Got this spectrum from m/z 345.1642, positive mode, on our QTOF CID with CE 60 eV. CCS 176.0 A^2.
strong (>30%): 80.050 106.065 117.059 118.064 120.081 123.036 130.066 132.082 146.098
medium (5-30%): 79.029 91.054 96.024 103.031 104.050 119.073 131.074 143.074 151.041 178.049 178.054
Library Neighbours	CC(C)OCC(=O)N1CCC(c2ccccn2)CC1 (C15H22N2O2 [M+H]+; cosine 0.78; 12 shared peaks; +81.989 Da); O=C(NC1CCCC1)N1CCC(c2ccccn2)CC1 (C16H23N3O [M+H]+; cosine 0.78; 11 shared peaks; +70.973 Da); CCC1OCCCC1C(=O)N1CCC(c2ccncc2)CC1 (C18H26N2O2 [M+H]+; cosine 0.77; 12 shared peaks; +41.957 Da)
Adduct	[M+H]+
Formula	C17H18F2N6
Fragments	146.098 C10H12N+, 132.082 C9H10N+, 130.066 C9H8N+, 120.081 C8H10N+, 118.064 C8H8N+, 106.065 C7H8N+, 91.054 C7H7+, 80.050 C5H6N+
Smiles	FC(F)c1nnc2ccc(N3CCCC(c4ccncc4)CC3)nn12
